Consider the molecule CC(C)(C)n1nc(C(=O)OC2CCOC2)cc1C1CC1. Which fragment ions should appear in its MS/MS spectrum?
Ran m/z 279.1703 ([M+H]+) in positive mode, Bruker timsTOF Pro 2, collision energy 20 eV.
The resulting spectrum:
MZ | 71.0493 | 135.0557 | 153.0662 | 191.1182 | 223.1084 | 279.1711
abundance | 411 | 795 | 999 | 80 | 804 | 44
ann | C4H7O+ | C7H7N2O+ | C7H9N2O2+ | C11H15N2O+ | C11H15N2O3+ | C15H23N2O3+
Ion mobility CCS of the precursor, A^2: 170.9
